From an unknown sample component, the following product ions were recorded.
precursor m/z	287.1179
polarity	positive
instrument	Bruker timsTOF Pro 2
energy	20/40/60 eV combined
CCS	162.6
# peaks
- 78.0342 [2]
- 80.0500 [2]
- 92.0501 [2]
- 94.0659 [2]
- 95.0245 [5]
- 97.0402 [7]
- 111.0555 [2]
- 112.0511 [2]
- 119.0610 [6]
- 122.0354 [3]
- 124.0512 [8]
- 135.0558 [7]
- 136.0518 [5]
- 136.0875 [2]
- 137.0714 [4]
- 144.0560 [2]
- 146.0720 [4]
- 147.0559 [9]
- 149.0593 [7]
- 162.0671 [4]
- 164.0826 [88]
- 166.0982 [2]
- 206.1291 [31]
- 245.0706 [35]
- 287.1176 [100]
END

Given [M+H]+, one obtains M = 287.1179 - 1.0073 = 286.1106 Da.
Accurate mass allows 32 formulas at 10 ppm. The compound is C11H18N4O3S (+2.3 ppm, 5 rings plus double bonds).
How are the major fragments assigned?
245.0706 C8H13N4O3S+, loss of propene (C3H6)
206.1291 C11H16N3O+, loss of H3NO2S
164.0826 C8H10N3O+, loss of C3H9NO2S
147.0559 C8H7N2O+, loss of C3H12N2O2S
135.0558 C7H7N2O+, loss of C4H12N2O2S
124.0512 C5H6N3O+, loss of C6H13NO2S
119.0610 C7H7N2+, loss of C4H12N2O3S
97.0402 C4H5N2O+, loss of C7H14N2O2S
95.0245 C4H3N2O+, loss of C7H16N2O2S
Give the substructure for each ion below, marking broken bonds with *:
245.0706 *Oc1nccnc1N1CCC(S(N)(=O)=O)C1
206.1291 *C1CCN(c2nccnc2OCCC)C1
135.0558 *c1nccnc1OCCC
97.0402 *Oc1nccnc1*
The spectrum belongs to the C11H18N4O3S compound S(N)(=O)(=O)C1CCN(c2nccnc2OCCC)C1.
